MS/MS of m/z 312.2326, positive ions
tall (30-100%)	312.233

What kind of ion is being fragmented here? [M+H]+. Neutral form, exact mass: 311.2249. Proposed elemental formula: C21H29NO. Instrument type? Orbitrap ID-X. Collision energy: NCE 20%.
